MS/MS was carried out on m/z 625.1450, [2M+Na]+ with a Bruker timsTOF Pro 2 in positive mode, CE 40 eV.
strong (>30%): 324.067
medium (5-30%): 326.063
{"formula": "C16H15NO3S", "rdbe": "10"}
